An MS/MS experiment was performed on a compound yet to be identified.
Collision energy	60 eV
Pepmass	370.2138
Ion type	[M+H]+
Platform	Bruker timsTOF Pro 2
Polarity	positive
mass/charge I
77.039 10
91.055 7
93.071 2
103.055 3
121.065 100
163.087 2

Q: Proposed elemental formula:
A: C21H27N3O3
Q: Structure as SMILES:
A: c1cnc(C(=O)NCc2ccc(OCCC)cc2C)cc1N1CCOCC1
